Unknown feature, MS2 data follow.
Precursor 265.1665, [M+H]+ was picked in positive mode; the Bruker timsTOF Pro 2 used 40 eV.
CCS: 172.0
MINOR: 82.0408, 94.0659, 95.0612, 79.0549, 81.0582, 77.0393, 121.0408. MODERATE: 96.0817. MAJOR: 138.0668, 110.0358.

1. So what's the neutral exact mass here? 264.1586
2. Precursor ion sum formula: C13H21N4O2+
3. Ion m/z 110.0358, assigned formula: C4H4N3O+
4. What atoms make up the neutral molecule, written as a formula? C13H20N4O2
5. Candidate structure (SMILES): CCn1cc(NC(=O)N2CC=C(COC)CC2)cn1
